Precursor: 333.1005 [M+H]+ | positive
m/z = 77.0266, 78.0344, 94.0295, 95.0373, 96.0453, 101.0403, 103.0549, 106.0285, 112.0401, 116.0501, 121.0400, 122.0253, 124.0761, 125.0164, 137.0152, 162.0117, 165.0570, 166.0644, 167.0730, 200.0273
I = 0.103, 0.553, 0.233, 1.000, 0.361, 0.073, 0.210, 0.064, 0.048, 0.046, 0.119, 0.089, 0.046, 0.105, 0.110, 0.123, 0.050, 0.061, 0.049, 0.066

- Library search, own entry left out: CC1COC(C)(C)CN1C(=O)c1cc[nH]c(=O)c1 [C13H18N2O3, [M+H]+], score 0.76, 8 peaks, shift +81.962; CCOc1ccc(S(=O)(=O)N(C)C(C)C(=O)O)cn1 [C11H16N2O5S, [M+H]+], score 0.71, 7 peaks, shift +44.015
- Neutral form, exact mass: 332.0928
- Which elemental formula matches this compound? C17H17ClN2O3
- Annotate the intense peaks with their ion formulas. 162.0117 C9H5ClN+; 137.0152 C8H6Cl+; 125.0164 C7H6Cl+; 121.0400 C6H5N2O+; 103.0549 C8H7+; 96.0453 C5H6NO+; 94.0295 C5H4NO+; 78.0344 C5H4N+
- What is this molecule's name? 4-[2-(2-chlorophenyl)-5-methylmorpholine-4-carbonyl]-1,2-dihydropyridin-2-one
- Proposed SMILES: C1(c2ccccc2Cl)CN(C(=O)c2cc[nH]c(=O)c2)C(C)CO1
- MS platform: Bruker timsTOF Pro 2
- Which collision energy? 60 eV
- CCS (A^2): 169.8
